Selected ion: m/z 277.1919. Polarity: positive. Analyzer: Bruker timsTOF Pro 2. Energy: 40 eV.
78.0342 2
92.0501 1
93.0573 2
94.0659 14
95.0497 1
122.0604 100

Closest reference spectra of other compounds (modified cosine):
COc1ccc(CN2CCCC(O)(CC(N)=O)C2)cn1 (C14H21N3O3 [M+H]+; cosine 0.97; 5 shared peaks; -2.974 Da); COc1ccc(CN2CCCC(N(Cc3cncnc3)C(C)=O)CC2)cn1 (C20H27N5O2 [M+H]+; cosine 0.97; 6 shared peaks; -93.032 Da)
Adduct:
[M+H]+
Elemental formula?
C16H24N2O2
Peak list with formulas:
122.0604 C7H8NO+, 94.0659 C6H8N+
Unsaturation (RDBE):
6
In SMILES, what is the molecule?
COc1ccc(CNC2C3CCCOC3C2(C)C)cn1
Which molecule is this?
N-[(6-methoxypyridin-3-yl)methyl]-8,8-dimethyl-2-oxabicyclo[4.2.0]octan-7-amine
